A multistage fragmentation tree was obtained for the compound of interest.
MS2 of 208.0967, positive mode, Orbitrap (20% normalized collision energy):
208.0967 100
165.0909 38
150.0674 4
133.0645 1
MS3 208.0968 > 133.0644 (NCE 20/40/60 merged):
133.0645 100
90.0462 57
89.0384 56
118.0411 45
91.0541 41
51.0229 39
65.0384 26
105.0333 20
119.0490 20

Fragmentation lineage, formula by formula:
C11H14NO3+ -(C2H5NO2)-> C9H9O+
Adduct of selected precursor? [M+H]+. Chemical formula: C11H13NO3. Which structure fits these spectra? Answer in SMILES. COc1cc2c(cc1OC)C(=O)NCC2. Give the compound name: Corydaldine.
